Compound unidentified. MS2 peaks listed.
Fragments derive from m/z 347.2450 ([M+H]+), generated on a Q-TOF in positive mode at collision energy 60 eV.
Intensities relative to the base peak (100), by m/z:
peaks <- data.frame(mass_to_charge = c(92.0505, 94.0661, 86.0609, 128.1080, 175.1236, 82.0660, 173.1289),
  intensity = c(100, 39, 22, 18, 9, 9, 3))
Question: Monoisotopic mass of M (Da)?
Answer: 346.2369
Question: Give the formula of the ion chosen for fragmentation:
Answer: C19H31N4O2+
Question: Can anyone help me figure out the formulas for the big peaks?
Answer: 175.1236 C11H15N2+, 128.1080 C7H14NO+, 94.0661 C6H8N+, 92.0505 C6H6N+, 86.0609 C4H8NO+
Question: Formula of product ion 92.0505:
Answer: C6H6N+
Question: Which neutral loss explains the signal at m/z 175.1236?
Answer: C8H16N2O2
Question: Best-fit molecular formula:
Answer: C19H30N4O2
Question: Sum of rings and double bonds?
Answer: 7
Question: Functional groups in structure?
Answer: amide, tertiary amine, pyridine, piperidine, morpholine
Question: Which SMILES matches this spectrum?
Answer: CC(C)N1CCOC(C(=O)NC2CCN(Cc3cccnc3)CC2)C1
